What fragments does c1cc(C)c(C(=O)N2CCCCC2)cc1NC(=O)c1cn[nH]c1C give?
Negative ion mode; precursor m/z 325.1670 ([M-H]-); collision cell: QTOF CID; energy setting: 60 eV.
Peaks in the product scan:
81.047   100 (C4H5N2-); 104.051   7 (C7H6N-); 105.059   12 (C7H7N-); 106.066   25 (C7H8N-); 131.061   3 (C8H7N2-); 134.060   3 (C8H8NO-); 159.055   3 (C9H7N2O-); 173.071   9 (C10H9N2O-); 187.123   5 (C12H15N2-); 189.140   22 (C12H17N2-); 201.103   3 (C12H13N2O-); 213.103   23 (C13H13N2O-); 215.118   4 (C13H15N2O-); 217.135   80 (C13H17N2O-)
Collision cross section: 188.4
